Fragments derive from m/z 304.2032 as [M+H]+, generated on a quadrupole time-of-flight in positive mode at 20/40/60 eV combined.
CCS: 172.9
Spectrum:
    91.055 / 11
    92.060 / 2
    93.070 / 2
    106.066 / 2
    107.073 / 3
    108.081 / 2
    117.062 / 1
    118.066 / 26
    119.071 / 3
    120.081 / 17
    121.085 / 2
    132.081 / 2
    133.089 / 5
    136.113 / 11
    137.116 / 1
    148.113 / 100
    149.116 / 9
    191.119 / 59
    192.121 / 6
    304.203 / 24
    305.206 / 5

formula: C17H25N3O2
name: 1-({2-[ethyl(methyl)amino]phenyl}methyl)-3-{7-oxabicyclo[2.2.1]heptan-2-yl}urea
smiles: CCN(C)c1ccccc1CNC(=O)NC1CC2CCC1O2
